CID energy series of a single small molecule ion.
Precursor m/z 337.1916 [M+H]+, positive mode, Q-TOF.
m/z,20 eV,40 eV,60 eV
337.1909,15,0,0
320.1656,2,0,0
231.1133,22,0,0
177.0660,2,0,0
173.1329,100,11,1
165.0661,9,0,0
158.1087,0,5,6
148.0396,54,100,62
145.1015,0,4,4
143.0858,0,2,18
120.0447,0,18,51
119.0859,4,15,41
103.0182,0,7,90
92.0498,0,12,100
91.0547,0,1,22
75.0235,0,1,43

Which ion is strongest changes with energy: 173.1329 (C13H17+) at the low end, 92.0498 (C6H6N+) at the high end.
1. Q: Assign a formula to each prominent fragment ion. 231.1133 C13H15N2O2+; 173.1329 C13H17+; 148.0396 C8H6NO2+; 143.0858 C11H11+; 120.0447 C7H6NO+; 119.0859 C9H11+; 103.0182 C7H3O+; 92.0498 C6H6N+
2. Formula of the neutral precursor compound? C21H24N2O2
3. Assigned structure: Cc1cccc(C2CCCCN2C(=O)c2cccc(C(N)=O)c2)c1C
